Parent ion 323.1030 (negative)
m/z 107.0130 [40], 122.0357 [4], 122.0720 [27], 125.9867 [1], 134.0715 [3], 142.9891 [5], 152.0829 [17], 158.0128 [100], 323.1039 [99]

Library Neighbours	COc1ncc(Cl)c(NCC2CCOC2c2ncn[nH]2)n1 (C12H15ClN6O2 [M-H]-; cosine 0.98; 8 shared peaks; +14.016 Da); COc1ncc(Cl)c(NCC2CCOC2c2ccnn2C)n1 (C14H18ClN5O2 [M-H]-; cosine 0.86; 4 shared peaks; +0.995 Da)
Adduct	[M-H]-
Candidate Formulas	C13H17ClN6O2 (+0.4 ppm), C18H19ClF2O (+3.2 ppm), C18H22ClFS (-3.7 ppm); 61 CHNOPSFCl formulas within 10 ppm
Formula	C13H17ClN6O2
Fragments	158.0128 C5H5ClN3O-; 152.0829 C7H10N3O-; 122.0720 C6H8N3-; 122.0357 C5H4N3O-
Smiles	COc1ncc(Cl)c(NCC2CCOC2c2nnc(C)[nH]2)n1
Instrument	Bruker timsTOF Pro 2
Collision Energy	20/40/60 eV combined
Ccs	174.5
